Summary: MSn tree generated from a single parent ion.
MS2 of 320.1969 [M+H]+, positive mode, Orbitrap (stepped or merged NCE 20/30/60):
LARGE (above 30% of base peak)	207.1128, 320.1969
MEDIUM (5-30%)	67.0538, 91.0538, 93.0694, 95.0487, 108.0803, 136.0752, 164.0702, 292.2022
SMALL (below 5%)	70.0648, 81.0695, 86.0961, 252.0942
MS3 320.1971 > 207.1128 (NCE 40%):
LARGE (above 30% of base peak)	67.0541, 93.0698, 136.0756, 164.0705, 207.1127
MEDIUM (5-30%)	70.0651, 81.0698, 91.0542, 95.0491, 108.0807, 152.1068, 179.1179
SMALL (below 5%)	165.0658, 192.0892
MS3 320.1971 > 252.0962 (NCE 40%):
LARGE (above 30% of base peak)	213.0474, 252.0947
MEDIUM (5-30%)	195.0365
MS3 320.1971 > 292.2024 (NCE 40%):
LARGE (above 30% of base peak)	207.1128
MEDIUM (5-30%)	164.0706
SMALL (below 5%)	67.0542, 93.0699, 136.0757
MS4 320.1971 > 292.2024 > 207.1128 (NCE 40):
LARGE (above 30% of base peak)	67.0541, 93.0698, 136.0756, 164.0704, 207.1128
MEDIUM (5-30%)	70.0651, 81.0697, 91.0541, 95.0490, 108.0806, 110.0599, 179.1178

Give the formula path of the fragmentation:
C17H26N3O3+ -(C6H11NO)-> C11H15N2O2+
C17H26N3O3+ -(CO)-> C16H26N3O2+ -(C5H11N)-> C11H15N2O2+
Q: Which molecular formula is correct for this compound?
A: C17H25N3O3
Q: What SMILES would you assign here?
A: CC(C)CC1C(=O)NCCN1C(=O)c1cc(C(C)C)[nH]c(=O)c1
Q: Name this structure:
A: 4-[2-hydroxy-6-(propan-2-yl)pyridine-4-carbonyl]-3-(2-methylpropyl)piperazin-2-one
